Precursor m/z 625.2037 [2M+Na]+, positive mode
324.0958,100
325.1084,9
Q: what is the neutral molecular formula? C15H15N3O4
Which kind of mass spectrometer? Bruker timsTOF Pro 2
Energy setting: 20/40 eV combined
Collision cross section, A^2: 271.1
